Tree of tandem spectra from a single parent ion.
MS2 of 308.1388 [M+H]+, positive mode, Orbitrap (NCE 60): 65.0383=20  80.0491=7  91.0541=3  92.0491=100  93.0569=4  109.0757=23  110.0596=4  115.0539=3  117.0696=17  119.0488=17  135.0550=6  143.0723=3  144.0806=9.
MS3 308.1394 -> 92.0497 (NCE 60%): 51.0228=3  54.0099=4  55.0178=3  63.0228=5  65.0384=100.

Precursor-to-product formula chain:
C18H18N3O2+ -(C12H12N2O2)-> C6H6N+
{"formula": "C18H17N3O2", "smiles": "Cc1ccc(-c2cc(CC(=O)NCc3cccnc3)no2)cc1"}
